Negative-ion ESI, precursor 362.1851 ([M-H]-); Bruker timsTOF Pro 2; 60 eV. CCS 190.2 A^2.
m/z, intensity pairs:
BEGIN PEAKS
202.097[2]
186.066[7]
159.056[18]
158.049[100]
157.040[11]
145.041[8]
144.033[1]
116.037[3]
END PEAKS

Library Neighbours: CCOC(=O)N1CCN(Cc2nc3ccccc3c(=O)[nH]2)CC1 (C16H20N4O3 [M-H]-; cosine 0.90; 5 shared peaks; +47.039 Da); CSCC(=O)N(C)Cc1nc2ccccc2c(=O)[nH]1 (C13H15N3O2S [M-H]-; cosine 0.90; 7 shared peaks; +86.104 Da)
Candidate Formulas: C15H30N3O5P (+0.2 ppm), C22H25N3O2 (-6.3 ppm), C13H29F3N3O3P (+6.9 ppm); 41 CHNOPSFCl formulas within 10 ppm
Formula: C22H25N3O2
Fragments: 186.066 C10H8N3O-; 159.056 C9H7N2O-; 158.049 C9H6N2O-; 157.040 C9H5N2O-; 145.041 C8H5N2O-
Smiles: CCN(CCCc1ccc2c(c1)CCO2)Cc1nc2ccccc2c(=O)[nH]1
Name: 2-({[3-(2,3-dihydro-1-benzofuran-5-yl)propyl](ethyl)amino}methyl)-3,4-dihydroquinazolin-4-one
